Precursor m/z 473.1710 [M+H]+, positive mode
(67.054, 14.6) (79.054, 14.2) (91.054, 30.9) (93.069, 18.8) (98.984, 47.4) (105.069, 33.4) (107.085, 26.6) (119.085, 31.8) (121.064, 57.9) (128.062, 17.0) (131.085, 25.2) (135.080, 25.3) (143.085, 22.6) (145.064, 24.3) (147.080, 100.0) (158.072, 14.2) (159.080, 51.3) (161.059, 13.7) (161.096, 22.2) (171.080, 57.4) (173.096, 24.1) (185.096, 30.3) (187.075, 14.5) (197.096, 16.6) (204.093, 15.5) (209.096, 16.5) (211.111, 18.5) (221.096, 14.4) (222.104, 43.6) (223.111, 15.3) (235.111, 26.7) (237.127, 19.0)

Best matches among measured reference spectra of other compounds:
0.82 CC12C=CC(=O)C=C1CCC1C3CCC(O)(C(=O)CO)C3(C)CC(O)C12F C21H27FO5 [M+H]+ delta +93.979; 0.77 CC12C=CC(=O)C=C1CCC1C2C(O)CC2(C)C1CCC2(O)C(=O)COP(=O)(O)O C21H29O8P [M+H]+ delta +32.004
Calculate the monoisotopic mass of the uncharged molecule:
472.1662
What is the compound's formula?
C22H30FO8P
Which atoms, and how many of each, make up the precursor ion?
C22H31FO8P+
Which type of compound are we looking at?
Pregnane steroids
Which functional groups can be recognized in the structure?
ketone; alcohol; phosphate; steroid-type tetracycle
What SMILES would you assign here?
P(=O)(O)(O)OCC(=O)C1(O)C(C)CC2C3CCC4=CC(=O)C=CC4(C)C3(F)C(O)CC21C
Instrument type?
Orbitrap ID-X
Collision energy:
60% (normalized)
